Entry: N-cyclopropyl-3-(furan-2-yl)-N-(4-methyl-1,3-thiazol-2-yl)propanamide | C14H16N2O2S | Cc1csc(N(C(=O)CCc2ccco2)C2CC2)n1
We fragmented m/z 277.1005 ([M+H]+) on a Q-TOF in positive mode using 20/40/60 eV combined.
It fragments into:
Dominant (above 30% of base peak) at m/z 155.0643 [C7H11N2S+].
Intermediate (5-30%) at m/z 81.0340 [C5H5O+] 113.0276 114.0257 [C4H6N2S+] 139.0328 [C6H7N2S+] 277.1008 [C14H17N2O2S+].
Minor (below 5%) at m/z 127.0333 [C5H7N2S+] 128.0532.
CCS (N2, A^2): 157.6
